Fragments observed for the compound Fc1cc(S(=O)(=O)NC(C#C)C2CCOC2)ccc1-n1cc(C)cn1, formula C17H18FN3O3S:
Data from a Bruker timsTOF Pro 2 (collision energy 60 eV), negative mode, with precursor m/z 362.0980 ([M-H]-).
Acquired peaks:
pk 128.051 100
pk 147.049 6
pk 148.056 4
pk 155.061 88
pk 163.043 6
pk 175.067 94
Ion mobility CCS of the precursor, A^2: 186.9
